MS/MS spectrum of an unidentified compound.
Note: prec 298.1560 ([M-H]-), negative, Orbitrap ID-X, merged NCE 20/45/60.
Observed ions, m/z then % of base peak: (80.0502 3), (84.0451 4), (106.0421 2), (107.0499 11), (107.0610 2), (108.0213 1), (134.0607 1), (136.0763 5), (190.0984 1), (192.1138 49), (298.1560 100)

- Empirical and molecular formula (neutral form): C17H21N3O2
- Connectivity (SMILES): CN(Cc1cccc(O)c1)C(=O)C1CCc2cnn(C)c2C1
